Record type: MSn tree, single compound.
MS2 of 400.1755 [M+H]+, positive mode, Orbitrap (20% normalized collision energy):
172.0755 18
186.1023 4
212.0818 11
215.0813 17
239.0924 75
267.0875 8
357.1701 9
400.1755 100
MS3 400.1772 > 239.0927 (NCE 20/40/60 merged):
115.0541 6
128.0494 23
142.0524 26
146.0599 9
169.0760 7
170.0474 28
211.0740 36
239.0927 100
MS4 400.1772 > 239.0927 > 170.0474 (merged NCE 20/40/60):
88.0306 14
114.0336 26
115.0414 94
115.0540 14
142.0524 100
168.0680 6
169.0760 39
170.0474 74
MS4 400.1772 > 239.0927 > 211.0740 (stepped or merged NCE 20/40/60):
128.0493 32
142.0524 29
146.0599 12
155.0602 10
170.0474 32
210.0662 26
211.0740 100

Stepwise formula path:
C23H22N5O2+ -(C10H11NO)-> C13H11N4O+ -(CH2N)-> C12H9N3O+
FORMULA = C23H21N5O2
SMILES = Cc1nc(-c2ccccc2)cc2nn(CC(=O)N3CCCc4ccccc43)c(=O)n12
